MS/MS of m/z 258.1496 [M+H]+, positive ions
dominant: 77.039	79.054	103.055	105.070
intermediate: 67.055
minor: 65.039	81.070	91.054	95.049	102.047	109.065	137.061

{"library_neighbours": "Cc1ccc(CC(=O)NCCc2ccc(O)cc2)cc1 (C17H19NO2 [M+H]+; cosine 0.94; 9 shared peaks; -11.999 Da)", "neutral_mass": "257.1416", "formula": "C16H19NO2", "fragments": "137.061 C8H9O2+, 105.070 C8H9+, 103.055 C8H7+, 79.054 C6H7+, 77.039 C6H5+, 67.055 C5H7+", "name": "2,4,5-trimethyl-N-(2-phenylethyl)furan-3-carboxamide", "smiles": "Cc1oc(C)c(C(=O)NCCc2ccccc2)c1C", "instrument": "Bruker timsTOF Pro 2", "collision_energy": "60 eV", "ccs": "159.0"}
